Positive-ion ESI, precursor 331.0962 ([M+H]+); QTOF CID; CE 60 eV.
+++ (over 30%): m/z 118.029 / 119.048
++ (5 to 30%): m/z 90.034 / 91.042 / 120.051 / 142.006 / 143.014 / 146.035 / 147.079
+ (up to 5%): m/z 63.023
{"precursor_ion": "C16H16ClN4O2+", "formula": "C16H15ClN4O2", "groups": "amide, methoxy, benzene ring, aryl chloride", "smiles": "CCn1nnc2cc(C(=O)Nc3ccc(OC)c(Cl)c3)ccc21"}
